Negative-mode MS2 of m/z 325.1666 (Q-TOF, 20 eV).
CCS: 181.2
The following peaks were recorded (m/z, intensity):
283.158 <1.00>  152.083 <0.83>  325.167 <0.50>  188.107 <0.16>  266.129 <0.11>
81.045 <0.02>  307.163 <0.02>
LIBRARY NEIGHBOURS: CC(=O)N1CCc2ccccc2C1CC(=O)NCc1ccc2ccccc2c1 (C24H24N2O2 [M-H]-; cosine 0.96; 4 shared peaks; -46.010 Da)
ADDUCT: [M-H]-
FORMULA: C18H22N4O2
SMILES: CC(=O)N1CCc2ccccc2C1CC(=O)NCc1cncn1C
